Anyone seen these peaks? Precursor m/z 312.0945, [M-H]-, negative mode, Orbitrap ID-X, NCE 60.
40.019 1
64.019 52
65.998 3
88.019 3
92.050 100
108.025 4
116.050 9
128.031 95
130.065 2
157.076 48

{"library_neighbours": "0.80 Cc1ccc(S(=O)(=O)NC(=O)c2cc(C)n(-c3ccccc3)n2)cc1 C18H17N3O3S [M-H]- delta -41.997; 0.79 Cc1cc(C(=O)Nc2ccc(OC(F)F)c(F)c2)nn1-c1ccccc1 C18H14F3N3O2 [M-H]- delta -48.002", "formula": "C17H13F2N3O", "groups": "amide, benzene ring, pyrazole, aryl fluoride", "smiles": "Cc1c(C(=O)Nc2cc(F)cc(F)c2)cnn1-c1ccccc1"}
